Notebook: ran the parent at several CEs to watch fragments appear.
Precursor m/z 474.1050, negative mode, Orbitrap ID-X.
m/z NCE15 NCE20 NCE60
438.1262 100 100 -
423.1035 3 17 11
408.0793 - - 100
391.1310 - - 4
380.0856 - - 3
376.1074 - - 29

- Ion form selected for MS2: [M+Cl]-
- Which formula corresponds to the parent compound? C26H21N3O2S
- Which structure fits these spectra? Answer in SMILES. COc1ccc2cc(-c3nc(-c4ccc([S+](C)[O-])cc4)[nH]c3-c3ccncc3)ccc2c1
